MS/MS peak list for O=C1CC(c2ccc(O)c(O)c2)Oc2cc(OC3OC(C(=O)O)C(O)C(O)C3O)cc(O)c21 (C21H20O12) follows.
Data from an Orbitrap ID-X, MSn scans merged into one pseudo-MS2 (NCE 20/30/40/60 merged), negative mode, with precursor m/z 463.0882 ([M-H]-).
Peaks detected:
above 30% of base peak: 65.0032; 85.0295; 107.0138; 113.0245; 135.0451; 151.0037; 175.0247; 287.0547 | 5-30%: 41.0031; 55.0188; 57.0344; 59.0137; 83.0138; 95.0139; 134.0373; 463.0857
